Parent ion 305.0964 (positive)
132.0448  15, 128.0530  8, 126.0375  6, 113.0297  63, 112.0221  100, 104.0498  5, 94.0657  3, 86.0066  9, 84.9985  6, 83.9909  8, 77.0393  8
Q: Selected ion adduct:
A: [M+H]+
Q: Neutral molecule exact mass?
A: 304.0882
Q: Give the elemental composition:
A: C15H16N2O3S
Q: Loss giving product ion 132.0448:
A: C7H11NO2S
Q: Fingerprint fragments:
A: 77.0393 = phenyl
Q: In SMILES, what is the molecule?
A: CC(C)c1ncc(C(=O)Nc2cccc(CC(=O)O)c2)s1
Q: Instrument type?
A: Bruker timsTOF Pro 2
Q: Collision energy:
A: 60 eV
Q: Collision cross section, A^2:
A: 167.5
